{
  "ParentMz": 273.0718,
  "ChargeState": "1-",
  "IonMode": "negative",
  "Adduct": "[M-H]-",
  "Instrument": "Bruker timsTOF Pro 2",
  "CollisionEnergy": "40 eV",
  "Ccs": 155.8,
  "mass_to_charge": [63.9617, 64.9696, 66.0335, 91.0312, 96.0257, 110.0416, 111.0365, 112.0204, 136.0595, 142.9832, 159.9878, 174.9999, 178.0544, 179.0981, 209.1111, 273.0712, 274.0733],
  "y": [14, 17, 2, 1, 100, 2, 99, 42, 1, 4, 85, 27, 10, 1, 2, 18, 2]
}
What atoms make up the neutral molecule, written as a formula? C11H15FN2O3S
Identify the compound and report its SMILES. CC(NS(=O)(=O)c1cncc(F)c1)C1CCCO1
